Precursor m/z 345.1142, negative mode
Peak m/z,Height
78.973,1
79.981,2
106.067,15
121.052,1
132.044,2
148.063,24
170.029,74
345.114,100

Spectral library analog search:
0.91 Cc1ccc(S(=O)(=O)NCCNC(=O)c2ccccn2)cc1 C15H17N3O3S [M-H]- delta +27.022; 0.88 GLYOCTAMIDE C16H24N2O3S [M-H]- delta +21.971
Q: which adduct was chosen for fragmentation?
[M-H]-
Composition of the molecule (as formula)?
C15H18N6O2S
Does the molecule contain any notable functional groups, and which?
sulfonamide; benzene ring
Annotation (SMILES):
n1c(NCCNS(=O)(=O)c2ccc(C)cc2)ccc2nc(C)nn12
Instrument:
Bruker timsTOF Pro 2
CE:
stepped 20/40/60 eV
Collision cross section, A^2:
187.8
